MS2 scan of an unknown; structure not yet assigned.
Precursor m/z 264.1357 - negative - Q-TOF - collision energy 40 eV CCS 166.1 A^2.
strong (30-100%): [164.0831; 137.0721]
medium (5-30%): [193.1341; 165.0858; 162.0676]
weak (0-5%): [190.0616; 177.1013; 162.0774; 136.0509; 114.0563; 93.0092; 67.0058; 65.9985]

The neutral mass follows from [M-H]- as 264.1357 + 1.0073 = 265.1430 Da.
Accurate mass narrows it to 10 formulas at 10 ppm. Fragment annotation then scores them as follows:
C13H19N3O3 +1.3 ppm, 96%
C11H24NO4P -5.0 ppm, 93%
C7H20N7O2P +5.2 ppm, 91%
C12H24ClNO3 -5.6 ppm, 90%
C11H16FN7 -8.1 ppm, 85%
m/z 136.0509 cannot arise from C11H24NO4P, but from C13H19N3O3 it is readily C6H6N3O-.
Of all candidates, C13H19N3O3 explains the product ions best (+1.3 ppm, RDBE 6).
Explaining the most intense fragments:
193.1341 C11H17N2O-, loss of C2HNO2
164.0831 C8H10N3O-, loss of C5H8O2
162.0676 C8H8N3O-, loss of C5H10O2
137.0721 C7H9N2O-, loss of C6H9NO2
93.0092 C4HN2O-, loss of C9H17NO2
Substructure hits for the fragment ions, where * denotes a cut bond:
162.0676 *C1CCCN1C(=O)c1cnn(*)c1
93.0092 *C(=O)c1cnn(*)c1
Assigned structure CC(C)(C)n1cc(C(=O)N2CCCC2C(=O)O)cn1; molecular formula C13H19N3O3.
